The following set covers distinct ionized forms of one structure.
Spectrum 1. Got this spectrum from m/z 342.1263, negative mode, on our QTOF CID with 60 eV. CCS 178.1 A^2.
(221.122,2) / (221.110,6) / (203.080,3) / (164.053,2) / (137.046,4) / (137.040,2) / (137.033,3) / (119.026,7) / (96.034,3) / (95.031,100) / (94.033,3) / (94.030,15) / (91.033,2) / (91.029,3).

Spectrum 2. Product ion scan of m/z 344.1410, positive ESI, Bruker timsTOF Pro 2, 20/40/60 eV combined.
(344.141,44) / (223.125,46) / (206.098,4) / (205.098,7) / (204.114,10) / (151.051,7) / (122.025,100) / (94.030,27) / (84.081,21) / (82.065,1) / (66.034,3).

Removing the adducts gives 343.1336 from 342.1263 as [M-H]-, 343.1337 from 344.1410 as [M+H]+.
Formula:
C18H18FN3O3
Note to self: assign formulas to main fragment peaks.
from the [M+H]+ precursor, 223.125 C12H16FN2O+, 206.098 C12H13FNO+, 204.114 C11H14N3O+, 84.081 C5H10N+
2D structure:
O=C(NC1CCN(C(=O)c2cccnc2O)CC1)c1ccc(F)cc1
